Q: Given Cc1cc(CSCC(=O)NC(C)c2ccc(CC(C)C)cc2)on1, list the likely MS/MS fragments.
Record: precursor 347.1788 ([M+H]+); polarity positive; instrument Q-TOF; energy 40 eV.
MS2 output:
mz=91.054 | abundance=12 | label=C7H7+; mz=96.042 | abundance=2; mz=104.062 | abundance=3 | label=C8H8+; mz=105.070 | abundance=14 | label=C8H9+; mz=114.039 | abundance=2 | label=C5H8NS+; mz=117.070 | abundance=3 | label=C9H9+; mz=119.085 | abundance=29 | label=C9H11+; mz=128.016 | abundance=10 | label=C5H6NOS+; mz=161.133 | abundance=100 | label=C12H17+; mz=170.027 | abundance=5 | label=C7H8NO2S+; mz=171.034 | abundance=3 | label=C7H9NO2S+
